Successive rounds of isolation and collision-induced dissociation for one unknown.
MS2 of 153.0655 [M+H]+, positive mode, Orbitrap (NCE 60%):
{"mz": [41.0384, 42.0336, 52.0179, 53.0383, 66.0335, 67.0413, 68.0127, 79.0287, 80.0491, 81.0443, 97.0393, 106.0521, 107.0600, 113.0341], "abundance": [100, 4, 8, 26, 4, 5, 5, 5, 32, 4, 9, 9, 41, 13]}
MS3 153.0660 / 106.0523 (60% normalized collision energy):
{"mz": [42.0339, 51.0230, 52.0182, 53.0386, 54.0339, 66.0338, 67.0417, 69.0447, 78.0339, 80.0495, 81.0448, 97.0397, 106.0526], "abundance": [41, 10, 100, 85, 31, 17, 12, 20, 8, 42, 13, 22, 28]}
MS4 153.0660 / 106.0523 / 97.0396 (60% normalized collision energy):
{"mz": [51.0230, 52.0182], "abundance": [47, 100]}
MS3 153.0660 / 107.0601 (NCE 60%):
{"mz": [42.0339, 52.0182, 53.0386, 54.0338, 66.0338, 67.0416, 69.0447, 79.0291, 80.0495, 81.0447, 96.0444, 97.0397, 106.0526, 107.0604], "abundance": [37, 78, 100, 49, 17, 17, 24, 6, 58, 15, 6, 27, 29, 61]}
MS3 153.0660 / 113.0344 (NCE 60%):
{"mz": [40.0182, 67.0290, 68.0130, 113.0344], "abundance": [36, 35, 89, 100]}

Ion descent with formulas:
C7H9N2O2+, minus CH3O2 gives C6H6N2+
C7H9N2O2+, minus CH2O2 gives C6H7N2+
C7H9N2O2+, minus C3H4 gives C4H5N2O2+
formula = C7H8N2O2
smiles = C=CCn1ccnc1C(=O)O
